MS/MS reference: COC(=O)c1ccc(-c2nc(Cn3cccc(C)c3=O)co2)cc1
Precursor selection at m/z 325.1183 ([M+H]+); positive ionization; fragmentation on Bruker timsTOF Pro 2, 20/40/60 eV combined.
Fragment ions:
m=77.039 h=0.052
m=91.054 h=0.093
m=101.039 h=0.042
m=103.054 h=0.145
m=115.054 h=0.193
m=117.070 h=0.184
m=127.054 h=0.024
m=128.050 h=0.102
m=143.073 h=0.082
m=144.081 h=0.446
m=146.060 h=0.037
m=156.045 h=0.113
m=161.060 h=0.056
m=188.071 h=0.237
m=216.066 h=1.000
m=325.119 h=0.332
